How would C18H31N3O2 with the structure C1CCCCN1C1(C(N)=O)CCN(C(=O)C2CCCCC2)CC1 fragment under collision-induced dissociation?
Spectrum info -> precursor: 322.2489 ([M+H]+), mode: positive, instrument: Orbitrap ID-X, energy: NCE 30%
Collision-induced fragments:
m/e	83.0854	109.0758	127.0864	167.1541	192.1383	212.1758	277.2276	322.2490
rel. int.	123	284	334	80	122	202	1000	444
ion	C6H11+	C6H9N2+	C6H11N2O+	C10H19N2+	C12H18NO+	C11H22N3O+	C17H29N2O+	C18H32N3O2+
